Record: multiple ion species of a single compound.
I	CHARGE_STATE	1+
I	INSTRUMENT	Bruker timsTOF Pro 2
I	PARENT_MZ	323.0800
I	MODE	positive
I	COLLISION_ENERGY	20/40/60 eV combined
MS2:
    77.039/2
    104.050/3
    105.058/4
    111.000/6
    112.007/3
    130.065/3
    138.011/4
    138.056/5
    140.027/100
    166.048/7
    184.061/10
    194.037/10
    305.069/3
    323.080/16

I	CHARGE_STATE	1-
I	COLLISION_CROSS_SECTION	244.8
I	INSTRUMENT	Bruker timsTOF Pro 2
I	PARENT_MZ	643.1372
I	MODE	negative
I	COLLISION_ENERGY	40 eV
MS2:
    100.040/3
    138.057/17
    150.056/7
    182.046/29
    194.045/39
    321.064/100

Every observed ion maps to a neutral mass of 322.0727 from 323.0800 as [M+H]+; 322.0722 from 643.1372 as [2M-H]-.
formula: C15H15ClN2O4
fragments: from the [M+H]+ precursor, 194.037 C10H9ClNO+, 184.061 C8H10NO4+, 140.027 C7H7ClN+, 138.056 C7H8NO2+, 111.000 C6H4Cl+
smiles: O=C(NC1(C(=O)O)CC1)C1CC(=O)N(c2ccc(Cl)cc2)C1
name: 1-[1-(4-chlorophenyl)-5-oxopyrrolidine-3-amido]cyclopropane-1-carboxylic acid
